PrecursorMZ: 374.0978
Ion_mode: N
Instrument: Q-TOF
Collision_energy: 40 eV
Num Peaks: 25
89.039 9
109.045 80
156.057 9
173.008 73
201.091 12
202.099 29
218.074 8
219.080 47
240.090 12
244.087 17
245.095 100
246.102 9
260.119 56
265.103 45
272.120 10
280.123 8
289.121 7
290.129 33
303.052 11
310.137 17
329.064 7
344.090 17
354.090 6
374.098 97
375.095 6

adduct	[M-H]-
neutral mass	375.1053
neutral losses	CH2O (formaldehyde) to 344.090
formula	C18H18FN3O3S
groups	aniline nitrogen, sulfonamide, benzene ring, imidazole, aryl fluoride
smiles	O=S(=O)(Nc1ccc2[nH]c(C3CCCO3)nc2c1)c1c(C)cccc1F
